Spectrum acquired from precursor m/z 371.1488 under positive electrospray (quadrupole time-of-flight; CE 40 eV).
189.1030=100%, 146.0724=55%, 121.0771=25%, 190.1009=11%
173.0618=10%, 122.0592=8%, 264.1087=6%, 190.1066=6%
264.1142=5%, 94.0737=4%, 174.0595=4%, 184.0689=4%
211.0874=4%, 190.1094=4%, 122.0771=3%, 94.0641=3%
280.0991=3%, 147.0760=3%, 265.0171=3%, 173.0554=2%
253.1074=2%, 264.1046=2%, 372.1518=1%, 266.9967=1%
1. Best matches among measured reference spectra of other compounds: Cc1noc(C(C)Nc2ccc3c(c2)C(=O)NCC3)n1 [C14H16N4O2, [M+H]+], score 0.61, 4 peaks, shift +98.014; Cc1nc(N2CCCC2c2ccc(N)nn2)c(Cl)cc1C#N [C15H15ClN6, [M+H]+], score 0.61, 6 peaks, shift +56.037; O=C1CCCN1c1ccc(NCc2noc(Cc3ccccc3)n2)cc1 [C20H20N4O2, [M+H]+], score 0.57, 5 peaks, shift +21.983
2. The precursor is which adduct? [M+Na]+
3. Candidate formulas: C13H25F4N2O2P (+1.7 ppm), C20H20N4O2 (+2.7 ppm), C15H21ClN8 (+5.2 ppm), C17H24N4O2S (-6.9 ppm), C11H23F3N4O5 (-7.1 ppm); 60 CHNOPSFCl formulas within 10 ppm
4. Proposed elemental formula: C20H20N4O2
5. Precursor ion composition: C20H20N4NaO2+
6. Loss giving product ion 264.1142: C4H6NNaO
7. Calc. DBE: 13
8. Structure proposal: O=C(Nc1ccc(NCc2noc(Cc3ccccc3)n2)cc1)C1CC1
